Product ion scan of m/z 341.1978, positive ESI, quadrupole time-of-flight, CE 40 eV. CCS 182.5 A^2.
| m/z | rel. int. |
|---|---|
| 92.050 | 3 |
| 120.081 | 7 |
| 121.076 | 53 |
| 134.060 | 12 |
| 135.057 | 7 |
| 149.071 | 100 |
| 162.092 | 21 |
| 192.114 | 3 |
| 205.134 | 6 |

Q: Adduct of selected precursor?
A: [M+H]+
Q: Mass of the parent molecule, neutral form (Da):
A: 340.1899
Q: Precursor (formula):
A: C19H25N4O2+
Q: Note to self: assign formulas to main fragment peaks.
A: 162.092 C10H12NO+; 149.071 C8H9N2O+; 134.060 C8H8NO+; 121.076 C7H9N2+; 120.081 C8H10N+
Q: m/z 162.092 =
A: C10H12NO+
Q: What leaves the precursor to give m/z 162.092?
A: C9H13N3O
Q: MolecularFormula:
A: C19H24N4O2
Q: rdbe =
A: 10
Q: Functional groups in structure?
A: amide, tertiary amine, benzene ring, pyridine
Q: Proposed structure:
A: Cc1ccc(NC(=O)CN(C)CCC(=O)Nc2ccccc2C)nc1
